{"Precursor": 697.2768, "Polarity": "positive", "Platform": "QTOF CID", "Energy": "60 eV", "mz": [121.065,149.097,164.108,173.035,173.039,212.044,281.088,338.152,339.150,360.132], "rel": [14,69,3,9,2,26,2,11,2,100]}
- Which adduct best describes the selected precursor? [2M+Na]+
- Top-ranked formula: C19H19N3O3
- Fragment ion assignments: 360.132 C19H19N3NaO3+; 212.044 C9H7N3NaO2+; 149.097 C10H13O+; 121.065 C8H9O+
- Structure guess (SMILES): CCC(NC(=O)c1cnc2ccccn2c1=O)c1ccc(OC)cc1
